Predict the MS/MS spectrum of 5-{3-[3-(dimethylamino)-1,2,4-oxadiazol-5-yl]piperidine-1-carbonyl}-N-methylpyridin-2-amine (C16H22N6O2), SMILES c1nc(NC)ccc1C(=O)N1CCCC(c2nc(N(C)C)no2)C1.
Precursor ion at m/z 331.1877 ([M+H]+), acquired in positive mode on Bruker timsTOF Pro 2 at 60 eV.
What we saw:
strong (>30%): 80.051 [C5H6N+] 107.061 [C6H7N2+] 135.056 [C7H7N2O+]
weak (<5%): 66.035 [C4H4N+] 92.037 [C5H4N2+] 122.084 [C7H10N2+] 164.084 [C8H10N3O+]
